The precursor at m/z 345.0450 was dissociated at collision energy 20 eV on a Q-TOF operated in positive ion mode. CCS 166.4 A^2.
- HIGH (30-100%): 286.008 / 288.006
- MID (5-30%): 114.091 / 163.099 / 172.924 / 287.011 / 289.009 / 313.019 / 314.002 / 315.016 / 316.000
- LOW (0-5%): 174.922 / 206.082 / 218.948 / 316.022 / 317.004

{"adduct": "[M+H]+", "formula": "C13H17BrN2O4", "smiles": "CNC(=O)C1(COC)CCCN1C(=O)c1coc(Br)c1", "name": "1-(5-bromofuran-3-carbonyl)-2-(methoxymethyl)-N-methylpyrrolidine-2-carboxamide"}
